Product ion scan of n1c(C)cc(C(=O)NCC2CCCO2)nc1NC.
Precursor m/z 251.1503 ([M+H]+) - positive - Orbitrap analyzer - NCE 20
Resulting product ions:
43.018 2 C2H3O+
67.054 8 C5H7+
84.081 2 C5H10N+
85.065 30 C5H9O+
122.071 6 C6H8N3+
149.082 3 C7H9N4+
167.093 27 C7H11N4O+
168.077 3
179.093 3 C8H11N4O+
233.140 5 C12H17N4O+
251.150 100 C12H19N4O2+
